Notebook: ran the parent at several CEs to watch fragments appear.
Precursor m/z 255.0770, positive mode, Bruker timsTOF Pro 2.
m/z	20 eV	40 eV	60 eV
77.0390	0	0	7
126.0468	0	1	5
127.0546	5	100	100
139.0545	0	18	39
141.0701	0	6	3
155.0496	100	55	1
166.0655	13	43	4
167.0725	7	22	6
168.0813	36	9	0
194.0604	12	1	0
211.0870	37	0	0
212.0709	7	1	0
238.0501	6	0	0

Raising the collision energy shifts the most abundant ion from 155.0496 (C11H7O+) to 127.0546 (C10H7+).
adduct: [M+H-NH3]+
fragments: 211.0870 C13H11N2O+; 194.0604 C13H8NO+; 168.0813 C12H10N+; 166.0655 C12H8N+; 155.0496 C11H7O+; 139.0545 C11H7+; 127.0546 C10H7+
formula: C14H13N3O3
smiles: NC(=O)C(NC(=O)c1ccc2ccccc2c1)C(N)=O
name: 2-[(naphthalen-2-yl)formamido]propanediamide
